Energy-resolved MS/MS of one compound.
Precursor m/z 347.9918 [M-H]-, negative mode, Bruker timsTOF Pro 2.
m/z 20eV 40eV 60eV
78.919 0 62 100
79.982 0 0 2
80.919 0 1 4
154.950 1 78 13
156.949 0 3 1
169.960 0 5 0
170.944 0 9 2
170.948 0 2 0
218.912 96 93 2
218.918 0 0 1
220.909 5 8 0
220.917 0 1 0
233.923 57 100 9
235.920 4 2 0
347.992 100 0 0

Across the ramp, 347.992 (C12H15BrNO4S-) is the base peak at the low end and 78.919 (Br-) at the high end.
Question: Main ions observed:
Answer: 233.923 C6H5BrNO2S-, 218.912 C6H4BrO2S-, 154.950 C6H4Br-, 78.919 Br-
Question: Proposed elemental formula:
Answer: C12H16BrNO4S
Question: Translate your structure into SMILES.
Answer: CCC(C)C(NS(=O)(=O)c1ccc(Br)cc1)C(=O)O
